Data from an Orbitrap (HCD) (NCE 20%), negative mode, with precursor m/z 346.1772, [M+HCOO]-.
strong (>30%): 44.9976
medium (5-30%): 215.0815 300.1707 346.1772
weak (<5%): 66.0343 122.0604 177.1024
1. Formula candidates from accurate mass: C17H23N3O2 (-0.1 ppm), C9H25ClFN7O (-1.1 ppm), C12H23F4N3O (+4.2 ppm); 9 CHNOPSFCl formulas within 5 ppm
2. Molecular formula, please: C17H23N3O2
3. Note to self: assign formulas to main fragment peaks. 300.1707 C17H22N3O2-, 215.0815 C12H11N2O2-
4. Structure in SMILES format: COc1ccc(NC(=O)NCC#CCN2CCCCC2)cc1
